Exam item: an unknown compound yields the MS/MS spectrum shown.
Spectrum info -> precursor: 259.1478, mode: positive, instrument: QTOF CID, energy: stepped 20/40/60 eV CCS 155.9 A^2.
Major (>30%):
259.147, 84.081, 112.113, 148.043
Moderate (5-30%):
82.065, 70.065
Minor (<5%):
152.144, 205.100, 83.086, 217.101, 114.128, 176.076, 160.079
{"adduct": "[M+H-NH3]+", "neutral_mass": "275.1667", "precursor_ion": "C12H23N2O2S+", "fragments": "148.043 C5H10NO2S+, 112.113 C7H14N+, 84.081 C5H10N+", "diagnostic_ions": "84.081 = tetrahydropyridinium (piperidine type)", "formula": "C12H25N3O2S", "rdbe": "2", "groups": "primary amine, sulfonamide, piperidine", "smiles": "CN(C1CC(N)C1)S(=O)(=O)N1CCC(CC)CC1", "name": "N-(3-aminocyclobutyl)-4-ethyl-N-methylpiperidine-1-sulfonamide"}
